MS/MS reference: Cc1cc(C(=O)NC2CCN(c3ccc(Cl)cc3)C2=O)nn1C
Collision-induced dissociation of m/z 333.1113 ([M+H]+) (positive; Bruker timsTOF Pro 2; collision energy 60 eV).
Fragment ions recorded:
123.056: 1.00
130.066: 0.09
111.001: 0.07
138.011: 0.07
140.027: 0.05
117.059: 0.03
122.072: 0.02
Ion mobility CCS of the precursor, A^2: 182.2
